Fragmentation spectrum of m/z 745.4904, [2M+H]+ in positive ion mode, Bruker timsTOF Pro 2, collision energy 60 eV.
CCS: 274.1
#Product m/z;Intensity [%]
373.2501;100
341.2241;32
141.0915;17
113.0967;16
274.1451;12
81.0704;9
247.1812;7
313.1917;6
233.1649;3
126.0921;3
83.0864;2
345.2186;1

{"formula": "C22H32N2O3", "fragments": "373.2501 C22H33N2O3+; 341.2241 C21H29N2O2+; 141.0915 C8H13O2+", "name": "1-(2-methoxyethyl)-N-[2-methyl-4-(3-methylpiperidine-1-carbonyl)phenyl]cyclobutane-1-carboxamide", "smiles": "C1(CCOC)(C(=O)Nc2ccc(C(=O)N3CCCC(C)C3)cc2C)CCC1"}
